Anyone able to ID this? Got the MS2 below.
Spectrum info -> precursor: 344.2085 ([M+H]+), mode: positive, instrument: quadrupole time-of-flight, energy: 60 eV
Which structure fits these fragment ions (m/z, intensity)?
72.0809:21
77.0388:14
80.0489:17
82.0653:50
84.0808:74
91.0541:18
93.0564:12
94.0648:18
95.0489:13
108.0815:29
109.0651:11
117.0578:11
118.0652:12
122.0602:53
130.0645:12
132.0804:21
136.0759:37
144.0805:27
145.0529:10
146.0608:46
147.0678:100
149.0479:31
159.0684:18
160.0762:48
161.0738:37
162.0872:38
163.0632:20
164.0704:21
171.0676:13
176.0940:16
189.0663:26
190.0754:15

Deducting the [M+H]+ adduct from the precursor gives 344.2085 - 1.0073 = 343.2012 Da.
Got 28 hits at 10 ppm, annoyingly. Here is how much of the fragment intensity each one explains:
C18H25N5O2 +1.2 ppm, 91%
C15H26FN5O3 -2.2 ppm, 80%
C16H30N3O3P -3.7 ppm, 82%
Highest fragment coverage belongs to C18H25N5O2, which deviates by +1.2 ppm and has RDBE 9.
How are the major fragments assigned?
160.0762 C10H10NO+, loss of C8H16N4O
149.0479 C6H5N4O+, loss of C12H21NO
147.0678 C7H7N4+, loss of C11H19NO2
146.0608 C9H8NO+, loss of C9H18N4O
136.0759 C8H10NO+, loss of C10H16N4O
122.0602 C7H8NO+, loss of C11H18N4O
108.0815 C7H10N+, loss of C11H16N4O2
84.0808 C5H10N+, loss of C13H16N4O2; tetrahydropyridinium (piperidine type)
82.0653 C5H8N+, loss of C13H18N4O2
Fragment-to-structure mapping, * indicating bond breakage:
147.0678 *c1nnn(C2CCNCC2)c1*
122.0602 *Nc1ccc(O*)c(C)c1
108.0815 *Nc1ccc(*)c(C)c1
84.0808 *C1CCNCC1
Name: N-(4-ethoxy-3-methylphenyl)-5-methyl-1-(piperidin-4-yl)-1H-1,2,3-triazole-4-carboxamide; Formula: C18H25N5O2; SMILES: C1CC(n2nnc(C(=O)Nc3ccc(OCC)c(C)c3)c2C)CCN1
